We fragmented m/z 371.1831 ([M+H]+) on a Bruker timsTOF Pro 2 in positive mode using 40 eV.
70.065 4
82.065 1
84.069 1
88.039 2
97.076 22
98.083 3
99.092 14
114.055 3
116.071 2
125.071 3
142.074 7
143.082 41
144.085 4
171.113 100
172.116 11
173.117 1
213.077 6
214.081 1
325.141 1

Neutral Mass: 370.1753
Formula: C18H22N6O3
Fragments: 213.077 C11H9N4O+, 171.113 C8H15N2O2+, 143.082 C6H11N2O2+, 99.092 C5H11N2+, 97.076 C5H9N2+
Smiles: CCOC(=O)N1CCN(Cc2nnc3n(C)c(=O)c4ccccc4n23)CC1
